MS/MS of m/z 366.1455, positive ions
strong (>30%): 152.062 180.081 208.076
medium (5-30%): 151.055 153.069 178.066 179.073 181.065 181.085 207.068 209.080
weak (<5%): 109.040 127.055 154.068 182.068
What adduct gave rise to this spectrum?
[M+H]+
Elemental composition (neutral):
C20H19N3O4
Identify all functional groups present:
amide, lactam, benzene ring, pyridine, morpholine, furan
Structure, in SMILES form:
O=C(CN1CCOCC1=O)NC(c1cccnc1)c1cc2ccccc2o1
Which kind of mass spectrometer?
Bruker timsTOF Pro 2
Energy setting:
60 eV
CCS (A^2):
191.7
